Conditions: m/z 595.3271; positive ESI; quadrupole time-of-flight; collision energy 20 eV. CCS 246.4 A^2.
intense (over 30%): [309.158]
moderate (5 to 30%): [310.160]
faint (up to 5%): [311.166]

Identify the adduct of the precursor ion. [2M+Na]+. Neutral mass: 286.1681. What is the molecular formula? C17H22N2O2.
